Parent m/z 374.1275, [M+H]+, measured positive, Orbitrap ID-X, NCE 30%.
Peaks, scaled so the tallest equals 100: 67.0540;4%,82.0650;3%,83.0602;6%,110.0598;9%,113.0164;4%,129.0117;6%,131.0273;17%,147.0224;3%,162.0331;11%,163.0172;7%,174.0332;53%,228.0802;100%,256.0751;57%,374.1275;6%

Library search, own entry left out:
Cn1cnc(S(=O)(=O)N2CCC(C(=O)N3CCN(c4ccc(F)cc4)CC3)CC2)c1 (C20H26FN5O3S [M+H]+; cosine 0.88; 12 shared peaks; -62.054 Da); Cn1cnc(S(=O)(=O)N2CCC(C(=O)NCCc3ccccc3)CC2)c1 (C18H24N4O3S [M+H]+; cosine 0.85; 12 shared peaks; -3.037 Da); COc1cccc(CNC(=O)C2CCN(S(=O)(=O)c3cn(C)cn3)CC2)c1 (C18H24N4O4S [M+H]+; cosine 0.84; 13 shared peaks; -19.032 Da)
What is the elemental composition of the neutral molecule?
C17H19N5O3S
Which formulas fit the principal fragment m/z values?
256.0751 C10H14N3O3S+, 228.0802 C9H14N3O2S+, 174.0332 C5H8N3O2S+, 162.0331 C4H8N3O2S+, 129.0117 C4H5N2OS+, 110.0598 C6H8NO+, 83.0602 C4H7N2+, 67.0540 C5H7+
Please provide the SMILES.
Cn1cnc(S(=O)(=O)N2CCC(C(=O)Nc3cccc(C#N)c3)CC2)c1
